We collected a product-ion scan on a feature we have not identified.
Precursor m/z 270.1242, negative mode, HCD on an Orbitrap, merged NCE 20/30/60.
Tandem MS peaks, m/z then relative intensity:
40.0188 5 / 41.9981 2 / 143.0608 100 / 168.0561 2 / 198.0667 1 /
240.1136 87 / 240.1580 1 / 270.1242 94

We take [M-H]-, so the intact neutral weighs 270.1242 + 1.0073 = 271.1315 Da.
5 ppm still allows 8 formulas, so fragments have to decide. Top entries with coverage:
C7H21N5O4S +0.2 ppm, 99%
C15H17N3O2 -2.2 ppm, 99%
C8H14FN9O +3.5 ppm, 56%
Rather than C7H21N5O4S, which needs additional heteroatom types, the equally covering C15H17N3O2 is selected (-2.2 ppm, RDBE 9).
Peak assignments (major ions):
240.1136 C14H14N3O-, loss of formaldehyde (CH2O)
143.0608 C9H7N2-, loss of C6H9NO2
40.0188 C2H2N-, loss of C13H14N2O2
Explained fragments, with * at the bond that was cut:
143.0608 *c1cnc(-c2ccccc2)[nH]1
Conclusion: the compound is CC1(CNC(=O)c2cnc(-c3ccccc3)[nH]2)COC1, formula C15H17N3O2.
